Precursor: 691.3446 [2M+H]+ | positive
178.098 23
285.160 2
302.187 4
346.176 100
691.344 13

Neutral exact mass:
345.1689
Formula:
C18H23N3O4
Q: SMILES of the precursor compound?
NC(=O)N1CCc2ccc(NC(=O)C3(C(=O)O)CCCCCC3)cc21
MS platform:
Bruker timsTOF Pro 2
Collision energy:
20 eV
CCS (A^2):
266.6
